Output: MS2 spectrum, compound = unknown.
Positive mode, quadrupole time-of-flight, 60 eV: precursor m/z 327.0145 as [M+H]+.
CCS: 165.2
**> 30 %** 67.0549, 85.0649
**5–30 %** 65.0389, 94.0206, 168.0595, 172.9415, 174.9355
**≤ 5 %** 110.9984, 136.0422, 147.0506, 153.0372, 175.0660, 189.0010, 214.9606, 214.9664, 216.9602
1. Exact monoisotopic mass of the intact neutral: 326.0066
2. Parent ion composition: C13H13BrFN2O2+
3. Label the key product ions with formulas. 94.0206 C6H3F+, 85.0649 C5H9O+, 67.0549 C5H7+
4. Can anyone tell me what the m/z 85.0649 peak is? C5H9O+
5. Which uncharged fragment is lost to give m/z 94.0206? C7H10BrN2O2
6. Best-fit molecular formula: C13H12BrFN2O2
7. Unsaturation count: 8
8. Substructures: benzene ring, aryl fluoride, aryl bromide
9. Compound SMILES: Fc1cc(-c2noc(C3CCCCO3)n2)ccc1Br
